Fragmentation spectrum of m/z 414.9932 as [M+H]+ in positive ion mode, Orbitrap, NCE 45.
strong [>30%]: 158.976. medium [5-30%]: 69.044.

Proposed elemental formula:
C18H14Cl4N2O
Can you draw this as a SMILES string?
O(Cc1ccc(Cl)cc1Cl)C(Cn1ccnc1)c1ccc(Cl)cc1Cl
Compound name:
Miconazole
